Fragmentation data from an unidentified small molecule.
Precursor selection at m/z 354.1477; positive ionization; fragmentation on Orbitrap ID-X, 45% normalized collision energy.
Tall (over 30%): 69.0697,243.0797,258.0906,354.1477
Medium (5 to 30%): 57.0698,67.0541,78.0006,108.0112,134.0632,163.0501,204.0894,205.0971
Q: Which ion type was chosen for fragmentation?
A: [M+H]+
Q: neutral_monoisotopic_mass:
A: 353.1409
Q: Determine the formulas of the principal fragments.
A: 258.0906 C10H16N3O3S+, 69.0697 C5H9+, 57.0698 C4H9+
Q: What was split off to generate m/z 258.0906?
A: C6H8O
Q: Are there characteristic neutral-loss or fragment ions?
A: 57.0698 = butyl cation
Q: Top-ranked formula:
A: C16H23N3O4S
Q: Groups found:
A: sulfonamide; furan
Q: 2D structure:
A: C(C)CCN(C)S(=O)(=O)c1cc(-c2nnc(C3CCCC3)o2)co1
